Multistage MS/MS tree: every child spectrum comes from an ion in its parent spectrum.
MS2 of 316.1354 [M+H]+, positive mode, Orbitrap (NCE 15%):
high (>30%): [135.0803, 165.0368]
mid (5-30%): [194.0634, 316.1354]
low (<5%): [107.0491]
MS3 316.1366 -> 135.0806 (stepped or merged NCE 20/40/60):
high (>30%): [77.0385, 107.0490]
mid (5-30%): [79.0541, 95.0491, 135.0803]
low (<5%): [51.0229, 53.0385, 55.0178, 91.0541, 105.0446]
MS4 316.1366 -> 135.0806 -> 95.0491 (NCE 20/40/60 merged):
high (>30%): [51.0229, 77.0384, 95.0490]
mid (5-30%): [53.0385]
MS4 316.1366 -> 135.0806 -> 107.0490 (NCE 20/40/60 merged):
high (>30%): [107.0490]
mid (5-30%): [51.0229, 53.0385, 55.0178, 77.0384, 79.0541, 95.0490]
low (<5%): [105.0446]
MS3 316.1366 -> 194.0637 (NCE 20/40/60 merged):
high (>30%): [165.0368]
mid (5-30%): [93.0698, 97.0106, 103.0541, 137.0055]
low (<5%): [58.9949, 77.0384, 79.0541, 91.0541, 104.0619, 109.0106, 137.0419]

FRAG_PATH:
C18H22NO2S+ -(C9H11NOS)-> C9H11O+ -(C3H4)-> C6H7O+
C18H22NO2S+ -(C9H11NOS)-> C9H11O+ -(C2H4)-> C7H7O+
C18H22NO2S+ -(C8H10O)-> C10H12NOS+
FORMULA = C18H21NO2S
SMILES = CCOc1ccc(CNC(=O)c2cc3c(s2)CCCC3)cc1
